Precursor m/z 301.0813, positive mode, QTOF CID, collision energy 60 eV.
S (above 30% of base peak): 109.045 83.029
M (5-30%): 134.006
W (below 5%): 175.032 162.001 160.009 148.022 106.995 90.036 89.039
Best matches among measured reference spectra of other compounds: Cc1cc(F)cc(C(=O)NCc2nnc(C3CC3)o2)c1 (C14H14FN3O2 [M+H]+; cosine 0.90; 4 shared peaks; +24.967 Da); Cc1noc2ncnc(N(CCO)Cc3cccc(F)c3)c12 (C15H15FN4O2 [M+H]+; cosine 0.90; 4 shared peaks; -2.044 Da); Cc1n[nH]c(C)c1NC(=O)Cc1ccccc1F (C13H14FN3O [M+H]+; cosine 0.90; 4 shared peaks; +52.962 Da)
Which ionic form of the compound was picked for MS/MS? [M+H]+
Neutral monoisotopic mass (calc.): 300.0733
Formula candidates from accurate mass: C16H13FN2OS (+2.5 ppm), C21H10F2 (-3.4 ppm), C10H15F3N2O3S (-5.1 ppm); 56 CHNOPSFCl formulas within 10 ppm
Formula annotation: C16H13FN2OS
Which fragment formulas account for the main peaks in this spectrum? 134.006 C7H4NS+; 109.045 C7H6F+; 89.039 C7H5+
Degree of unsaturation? 11
Name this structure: N-[(3-fluorophenyl)methyl]-N-methyl-1,3-benzothiazole-6-carboxamide
Which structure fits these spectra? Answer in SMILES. n1csc2cc(C(=O)N(C)Cc3cccc(F)c3)ccc12
